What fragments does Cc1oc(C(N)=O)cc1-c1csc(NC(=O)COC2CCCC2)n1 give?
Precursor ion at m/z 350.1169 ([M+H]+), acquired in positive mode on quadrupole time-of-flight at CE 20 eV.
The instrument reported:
Dominant [above 30% of base peak] | 282.0550 [C11H12N3O4S+]
Intermediate [5-30%] | 224.0493 [C9H10N3O2S+] 236.0496 [C10H10N3O2S+] 264.0444 [C11H10N3O3S+] 284.0526 350.1177 [C16H20N3O4S+]
Minor [below 5%] | 265.0425
Ion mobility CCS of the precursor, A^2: 191.1
